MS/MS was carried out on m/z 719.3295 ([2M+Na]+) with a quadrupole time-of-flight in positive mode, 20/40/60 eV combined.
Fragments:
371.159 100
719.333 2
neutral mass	348.1699
formula	C19H20N6O
precursor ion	C38H40N12NaO2+
fragments	371.159 C19H20N6NaO+
rdbe	13
